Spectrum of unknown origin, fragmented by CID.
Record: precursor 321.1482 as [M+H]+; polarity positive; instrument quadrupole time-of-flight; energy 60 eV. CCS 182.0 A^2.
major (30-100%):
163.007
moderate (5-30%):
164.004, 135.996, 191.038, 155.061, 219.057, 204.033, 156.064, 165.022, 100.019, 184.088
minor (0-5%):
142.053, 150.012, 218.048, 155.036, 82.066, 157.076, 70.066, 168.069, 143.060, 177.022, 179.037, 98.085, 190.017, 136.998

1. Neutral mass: 320.1404
2. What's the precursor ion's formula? C16H22ClN4O+
3. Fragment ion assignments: 204.033 C10H7ClN3+; 191.038 C10H8ClN2+; 165.022 C8H6ClN2+; 163.007 C8H4ClN2+; 135.996 C7H3ClN+
4. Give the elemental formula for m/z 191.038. C10H8ClN2+
5. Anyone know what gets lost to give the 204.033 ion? C6H15NO
6. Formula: C16H21ClN4O
7. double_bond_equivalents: 8
8. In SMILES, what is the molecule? CN(C)C(=O)CCN1CCN(c2ccc(C#N)cc2Cl)CC1
